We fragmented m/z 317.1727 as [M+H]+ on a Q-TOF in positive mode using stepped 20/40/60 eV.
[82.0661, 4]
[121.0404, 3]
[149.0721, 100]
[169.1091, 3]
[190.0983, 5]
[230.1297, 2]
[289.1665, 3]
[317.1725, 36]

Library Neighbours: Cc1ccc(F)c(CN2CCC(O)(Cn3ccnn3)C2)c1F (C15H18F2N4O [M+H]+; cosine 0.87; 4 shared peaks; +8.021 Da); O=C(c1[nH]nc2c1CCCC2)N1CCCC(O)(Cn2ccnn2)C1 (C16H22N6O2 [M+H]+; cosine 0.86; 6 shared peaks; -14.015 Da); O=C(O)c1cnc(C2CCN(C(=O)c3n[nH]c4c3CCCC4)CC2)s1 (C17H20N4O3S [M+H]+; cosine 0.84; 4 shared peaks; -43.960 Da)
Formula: C15H20N6O2
Groups: amide; alcohol; pyrrolidine; pyrazole
Smiles: C1CC(O)(Cn2ccnn2)CN1C(=O)c1[nH]nc2c1CCCC2
